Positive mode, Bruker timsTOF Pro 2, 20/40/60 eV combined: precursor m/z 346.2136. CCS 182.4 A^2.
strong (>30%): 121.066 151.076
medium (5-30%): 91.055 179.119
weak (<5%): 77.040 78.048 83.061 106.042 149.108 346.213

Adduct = [M+H]+
Formula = C19H27N3O3
Smiles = COc1ccc(CNC(c2nccn2C)C2CCOCC2)c(OC)c1
